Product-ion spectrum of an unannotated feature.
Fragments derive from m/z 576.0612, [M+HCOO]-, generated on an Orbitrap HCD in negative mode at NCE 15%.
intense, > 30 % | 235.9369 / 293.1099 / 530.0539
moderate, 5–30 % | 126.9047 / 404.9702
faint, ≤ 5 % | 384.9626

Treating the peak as [M+HCOO]- leaves a neutral of 576.0612 - 44.9982 = 531.0630 Da.
The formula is C21H21F3IN3O2 (-0.1 ppm, RDBE 11).
Consistent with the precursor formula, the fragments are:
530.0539 C21H20F3IN3O2-, loss of formic acid from the adduct (CH2O2)
235.9369 C6H4FIN-, loss of C16H18F2N2O4
126.9047 I-, loss of C22H22F3N3O4; iodide
Fragments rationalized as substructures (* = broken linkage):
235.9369 *Nc1ccc(I)cc1F
Predicted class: Benzoic acids and derivatives
Our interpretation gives Cobimetinib (C21H21F3IN3O2): C1CCCNC1C1(O)CN(C(=O)c2ccc(F)c(F)c2Nc2ccc(I)cc2F)C1
